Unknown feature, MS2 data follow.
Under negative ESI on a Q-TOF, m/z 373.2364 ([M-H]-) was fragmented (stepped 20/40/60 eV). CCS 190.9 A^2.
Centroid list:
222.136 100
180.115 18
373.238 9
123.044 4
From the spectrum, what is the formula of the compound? C19H30N6O2. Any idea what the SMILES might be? CN(Cc1cc(=O)[nH]c(N)n1)C1CCN(C(=O)NCC2(C3CC3)CCC2)C1.
